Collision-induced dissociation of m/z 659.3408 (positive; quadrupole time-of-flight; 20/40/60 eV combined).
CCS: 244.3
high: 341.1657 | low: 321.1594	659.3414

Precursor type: [2M+Na]+
Mass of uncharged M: 318.1755
So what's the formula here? C15H24F2N2O3
What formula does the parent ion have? C30H48F4N4NaO6+
Total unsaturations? 4
